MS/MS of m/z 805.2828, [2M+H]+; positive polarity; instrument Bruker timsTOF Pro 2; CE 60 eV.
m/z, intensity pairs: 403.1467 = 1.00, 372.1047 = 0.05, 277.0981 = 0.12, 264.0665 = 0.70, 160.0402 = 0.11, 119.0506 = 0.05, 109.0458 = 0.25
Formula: C24H19FN2O3
Smiles: CN(Cc1cccc(F)c1)C(=O)c1cccc(CN2C(=O)c3ccccc3C2=O)c1
